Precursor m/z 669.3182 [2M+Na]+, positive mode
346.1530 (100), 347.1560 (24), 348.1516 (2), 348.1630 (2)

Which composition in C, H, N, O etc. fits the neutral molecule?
C19H21N3O2
Formula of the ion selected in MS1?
C38H42N6NaO4+
Main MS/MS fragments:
346.1530 C19H21N3NaO2+
Instrument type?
Bruker timsTOF Pro 2
Collision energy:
20/40/60 eV combined
CCS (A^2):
262.9
